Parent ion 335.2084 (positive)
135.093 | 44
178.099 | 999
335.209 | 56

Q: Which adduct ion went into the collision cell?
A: [M+H]+
Q: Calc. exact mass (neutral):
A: 334.2005
Q: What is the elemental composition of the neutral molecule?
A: C17H26N4O3
Q: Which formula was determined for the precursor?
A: C17H27N4O3+
Q: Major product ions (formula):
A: 178.099 C9H12N3O+; 135.093 C8H11N2+
Q: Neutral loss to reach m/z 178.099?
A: C8H15NO2
Q: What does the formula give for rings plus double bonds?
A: 7
Q: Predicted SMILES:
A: O=C(NCc1cnc2n1CCCC2)N1CCOC2(CCOCC2)C1
Q: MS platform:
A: Bruker timsTOF Pro 2
Q: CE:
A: 40 eV
Q: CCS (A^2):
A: 186.1
